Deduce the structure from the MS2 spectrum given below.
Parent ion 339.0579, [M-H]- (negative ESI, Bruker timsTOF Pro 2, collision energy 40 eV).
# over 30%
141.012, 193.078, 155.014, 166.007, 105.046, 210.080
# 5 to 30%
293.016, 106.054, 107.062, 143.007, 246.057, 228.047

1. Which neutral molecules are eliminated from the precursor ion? C2H6O (ethanol) to 293.016
2. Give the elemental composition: C15H17ClN2O3S
3. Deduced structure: c1(Cl)cc(S(=O)(=O)Nc2ncccc2C)c(OCC)cc1C
